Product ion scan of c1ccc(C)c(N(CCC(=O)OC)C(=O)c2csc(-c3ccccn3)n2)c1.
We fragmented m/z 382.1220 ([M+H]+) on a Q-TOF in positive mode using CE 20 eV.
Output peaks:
  pic 144.0816 / 4
  pic 189.0125 / 61
  pic 191.0093 / 4
  pic 278.0748 / 22
  pic 296.0855 / 15
  pic 308.0858 / 10
  pic 350.0963 / 20
  pic 382.1227 / 100
Ion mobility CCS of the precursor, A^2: 188.6
